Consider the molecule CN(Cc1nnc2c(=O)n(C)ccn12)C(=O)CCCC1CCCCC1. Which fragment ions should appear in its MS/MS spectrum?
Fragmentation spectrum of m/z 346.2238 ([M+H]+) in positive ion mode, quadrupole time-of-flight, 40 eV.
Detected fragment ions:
strong [over 30%]: [93.070 [C7H9+] 126.067 135.117 [C10H15+] 151.062 [C6H7N4O+] 346.225 [C18H28N5O2+]]
medium [5 to 30%]: [79.055 [C6H7+] 107.086 [C8H11+] 303.182 [C16H23N4O2+]]
CCS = 185.9
